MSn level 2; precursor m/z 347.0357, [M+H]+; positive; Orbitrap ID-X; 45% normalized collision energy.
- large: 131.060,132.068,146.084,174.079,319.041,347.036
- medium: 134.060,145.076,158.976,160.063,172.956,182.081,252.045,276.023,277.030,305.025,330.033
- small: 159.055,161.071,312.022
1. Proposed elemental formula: C17H12Cl2N2O2
2. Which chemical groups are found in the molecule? ketone; benzene ring; aryl chloride
3. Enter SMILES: Cc1nc2ccccc2nc1OCC(=O)c1ccc(Cl)c(Cl)c1
4. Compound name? 1-(3,4-dichlorophenyl)-2-[(3-methyl-2-quinoxalinyl)oxy]ethanone
